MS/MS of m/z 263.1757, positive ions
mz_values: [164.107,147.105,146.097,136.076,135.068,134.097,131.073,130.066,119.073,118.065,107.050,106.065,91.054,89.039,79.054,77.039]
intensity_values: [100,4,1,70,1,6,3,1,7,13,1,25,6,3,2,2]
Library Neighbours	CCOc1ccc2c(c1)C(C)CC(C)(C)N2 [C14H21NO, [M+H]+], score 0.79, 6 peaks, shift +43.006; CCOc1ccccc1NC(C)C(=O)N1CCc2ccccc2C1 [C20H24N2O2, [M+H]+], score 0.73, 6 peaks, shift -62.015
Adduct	[M+H]+
Formula	C15H22N2O2
Diagnostic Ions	91.054 = benzyl/tropylium
Smiles	C(C(=O)N(C)C1CC1)N(CC)c1cccc(CO)c1
Instrument	Bruker timsTOF Pro 2
Collision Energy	40 eV
Ccs	165.0
